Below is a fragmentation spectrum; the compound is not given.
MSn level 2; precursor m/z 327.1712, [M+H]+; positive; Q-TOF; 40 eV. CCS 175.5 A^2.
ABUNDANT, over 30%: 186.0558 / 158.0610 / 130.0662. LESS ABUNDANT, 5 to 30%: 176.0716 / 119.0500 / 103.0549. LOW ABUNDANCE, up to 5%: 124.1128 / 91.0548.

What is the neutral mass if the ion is [M+H]+? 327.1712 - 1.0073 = 326.1639 Da.
Mass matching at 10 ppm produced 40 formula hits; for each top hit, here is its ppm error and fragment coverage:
C19H22N2O3 +2.7 ppm, 100%
C9H20F2N8O3 +3.9 ppm, 68%
C14H23ClN6O +5.3 ppm, 72%
Final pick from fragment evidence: C19H22N2O3, at +2.7 ppm, RDBE 10.
What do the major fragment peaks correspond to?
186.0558 C11H8NO2+, loss of C8H15NO
158.0610 C10H8NO+, loss of C9H15NO2
130.0662 C9H8N+, loss of C10H15NO3
119.0500 C8H7O+, loss of C11H16N2O2
103.0549 C8H7+, loss of C11H16N2O3
We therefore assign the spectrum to Cc1ccc(-c2ocnc2C(=O)N2CC3CCCC(C2)C3O)cc1, a compound of formula C19H22N2O3.
